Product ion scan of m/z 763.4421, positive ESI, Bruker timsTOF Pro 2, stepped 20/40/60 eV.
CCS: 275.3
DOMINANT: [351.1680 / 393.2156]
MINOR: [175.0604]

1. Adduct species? [2M+Na]+
2. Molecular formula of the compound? C22H30N2O3
3. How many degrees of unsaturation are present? 9
4. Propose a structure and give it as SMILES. CC(C)Oc1ncccc1OCC(=O)Nc1c(C(C)C)cccc1C(C)C
